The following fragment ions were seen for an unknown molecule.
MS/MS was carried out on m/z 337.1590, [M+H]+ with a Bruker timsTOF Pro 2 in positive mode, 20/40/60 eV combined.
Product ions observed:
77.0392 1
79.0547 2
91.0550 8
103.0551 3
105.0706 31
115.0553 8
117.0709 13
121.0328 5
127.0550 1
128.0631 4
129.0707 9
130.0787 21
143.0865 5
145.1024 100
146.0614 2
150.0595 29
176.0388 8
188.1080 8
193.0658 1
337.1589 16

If [M+H]+ is correct, the neutral compound is 337.1590 - 1.0073 = 336.1517 Da.
50 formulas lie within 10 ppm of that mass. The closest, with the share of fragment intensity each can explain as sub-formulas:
C17H22ClFN4 +0.1 ppm, 100%
C17H24N2O3S +2.9 ppm, 100%
C18H17FN6 +5.5 ppm, 100%
No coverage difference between C17H24N2O3S and C18H17FN6 was observed; formula = C17H24N2O3S (+2.9 ppm, RDBE 7).
Observed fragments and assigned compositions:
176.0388 C6H10NO3S+, loss of C11H15N
150.0595 C5H12NO2S+, loss of C12H13NO
145.1024 C11H13+, loss of C6H12N2O3S
130.0787 C10H10+, loss of C7H15N2O3S
129.0707 C10H9+, loss of C7H16N2O3S
117.0709 C9H9+, loss of C8H16N2O3S
115.0553 C9H7+, loss of C8H18N2O3S
105.0706 C8H9+, loss of C9H16N2O3S
91.0550 C7H7+, loss of C10H18N2O3S; benzyl/tropylium
Fragment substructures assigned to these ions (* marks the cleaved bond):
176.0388 *C(=O)N1CCCS(=O)(=O)CC1
150.0595 *N1CCCS(=O)(=O)CC1
145.1024 *C(c1ccccc1C)C1CC1
130.0787 *c1ccccc1C(*)C1CC1
The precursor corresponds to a C17H24N2O3S species with structure O=S1(=O)CCCN(C(=O)NC(c2ccccc2C)C2CC2)CC1.
